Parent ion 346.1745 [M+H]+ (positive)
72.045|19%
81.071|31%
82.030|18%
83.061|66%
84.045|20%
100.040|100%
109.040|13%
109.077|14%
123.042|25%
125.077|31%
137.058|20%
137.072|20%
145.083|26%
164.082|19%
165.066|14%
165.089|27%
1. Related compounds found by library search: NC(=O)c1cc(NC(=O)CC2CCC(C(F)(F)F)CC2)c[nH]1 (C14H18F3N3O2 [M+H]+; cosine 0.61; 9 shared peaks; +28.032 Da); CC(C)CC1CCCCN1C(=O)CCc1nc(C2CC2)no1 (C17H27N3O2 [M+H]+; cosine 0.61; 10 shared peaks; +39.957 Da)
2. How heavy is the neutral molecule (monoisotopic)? 345.1664
3. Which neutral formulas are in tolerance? C16H22F3N3O2 (+2.4 ppm), C18H29ClFNS (-6.1 ppm), C9H19F4N9O (+6.8 ppm); 46 CHNOPSFCl formulas within 10 ppm
4. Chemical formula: C16H22F3N3O2
5. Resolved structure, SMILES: O=C(CCc1nc(C2CC2)no1)NC1CCCCC1CC(F)(F)F
6. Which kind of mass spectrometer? Bruker timsTOF Pro 2
7. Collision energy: 40 eV
8. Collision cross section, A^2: 180.2
